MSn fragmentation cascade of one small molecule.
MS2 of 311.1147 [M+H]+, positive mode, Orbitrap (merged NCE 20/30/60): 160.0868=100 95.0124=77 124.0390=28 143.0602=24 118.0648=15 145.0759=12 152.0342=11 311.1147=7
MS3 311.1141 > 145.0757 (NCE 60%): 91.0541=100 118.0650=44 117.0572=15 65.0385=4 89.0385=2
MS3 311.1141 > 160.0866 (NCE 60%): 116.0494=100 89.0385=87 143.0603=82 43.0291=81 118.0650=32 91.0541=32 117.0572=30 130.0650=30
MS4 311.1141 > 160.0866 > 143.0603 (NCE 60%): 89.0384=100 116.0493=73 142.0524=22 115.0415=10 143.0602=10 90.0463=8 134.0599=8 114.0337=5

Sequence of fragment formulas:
C16H15N4O3+ -(C7H6N2O3)-> C9H9N2+
C16H15N4O3+ -(C7H5NO3)-> C9H10N3+ -(H3N)-> C9H7N2+
- State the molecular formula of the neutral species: C16H14N4O3
- Annotation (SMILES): O=C(CNC(=O)c1ccco1)NN=Cc1c[nH]c2ccccc12
